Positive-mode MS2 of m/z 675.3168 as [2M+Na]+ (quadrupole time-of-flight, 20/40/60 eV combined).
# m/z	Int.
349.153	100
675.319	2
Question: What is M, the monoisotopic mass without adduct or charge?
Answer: 326.1630
Question: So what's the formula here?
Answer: C19H22N2O3
